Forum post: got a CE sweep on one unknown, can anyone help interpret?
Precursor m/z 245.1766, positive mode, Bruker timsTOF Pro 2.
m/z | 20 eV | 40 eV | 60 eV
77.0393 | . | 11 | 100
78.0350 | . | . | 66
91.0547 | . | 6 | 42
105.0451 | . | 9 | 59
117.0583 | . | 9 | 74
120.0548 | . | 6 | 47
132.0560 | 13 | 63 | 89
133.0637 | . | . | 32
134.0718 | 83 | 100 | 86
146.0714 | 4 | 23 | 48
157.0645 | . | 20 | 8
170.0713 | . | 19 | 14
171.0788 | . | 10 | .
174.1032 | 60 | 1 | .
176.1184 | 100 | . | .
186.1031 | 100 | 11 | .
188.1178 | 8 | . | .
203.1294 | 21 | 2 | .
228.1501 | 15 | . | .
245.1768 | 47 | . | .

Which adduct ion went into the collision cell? [M+H]+. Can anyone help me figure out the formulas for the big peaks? 228.1501 C14H18N3+, 203.1294 C11H15N4+, 186.1031 C11H12N3+, 176.1184 C10H14N3+, 174.1032 C10H12N3+, 170.0713 C10H8N3+, 157.0645 C9H7N3+, 146.0714 C8H8N3+. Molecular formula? C14H20N4. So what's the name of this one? (2-methylprop-2-en-1-yl)({[1-(propan-2-yl)-1H-pyrazolo[3,4-b]pyridin-5-yl]methyl})amine. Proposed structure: C=C(C)CNCc1cnc2c(cnn2C(C)C)c1.
